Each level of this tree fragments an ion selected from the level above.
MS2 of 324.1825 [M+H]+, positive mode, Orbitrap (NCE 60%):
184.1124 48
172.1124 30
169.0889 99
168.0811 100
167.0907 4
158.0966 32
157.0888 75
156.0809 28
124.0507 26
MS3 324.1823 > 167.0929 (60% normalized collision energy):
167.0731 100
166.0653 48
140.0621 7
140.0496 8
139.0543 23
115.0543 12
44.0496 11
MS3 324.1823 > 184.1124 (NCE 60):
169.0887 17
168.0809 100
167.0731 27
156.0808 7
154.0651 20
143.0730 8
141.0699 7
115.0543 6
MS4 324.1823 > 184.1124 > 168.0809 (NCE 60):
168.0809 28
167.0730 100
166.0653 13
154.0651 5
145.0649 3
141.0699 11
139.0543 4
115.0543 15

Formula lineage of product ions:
C18H22N5O+ -(C11H11N)-> C7H11N4O+
C18H22N5O+ -(C5H8N4O)-> C13H14N+ -(CH4)-> C12H10N+
Formula	C18H21N5O
Smiles	C1CN(C(=O)Nc2cnn(C)c2)CCC12C(C)=Nc1ccccc12
